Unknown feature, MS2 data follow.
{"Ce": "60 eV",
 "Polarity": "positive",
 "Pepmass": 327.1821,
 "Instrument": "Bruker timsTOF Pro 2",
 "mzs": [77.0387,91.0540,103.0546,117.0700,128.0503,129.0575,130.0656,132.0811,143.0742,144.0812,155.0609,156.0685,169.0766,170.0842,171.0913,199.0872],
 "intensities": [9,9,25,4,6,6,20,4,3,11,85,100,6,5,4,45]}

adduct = [M+H]+
formula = C18H22N4O2
groups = amide, lactam, benzene ring, pyrazole
smiles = Cc1ccc(-n2nc(C(=O)NC3CCC(=O)N(C)C3)cc2C)cc1
